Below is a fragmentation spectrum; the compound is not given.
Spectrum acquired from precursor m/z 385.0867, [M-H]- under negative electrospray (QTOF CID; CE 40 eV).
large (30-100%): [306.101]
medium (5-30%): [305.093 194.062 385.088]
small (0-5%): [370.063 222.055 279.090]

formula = C19H18N2O5S
smiles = COc1ccc(S(=O)(=O)Nc2cccc3c2C(=O)N(C2CC2)C3=O)cc1C
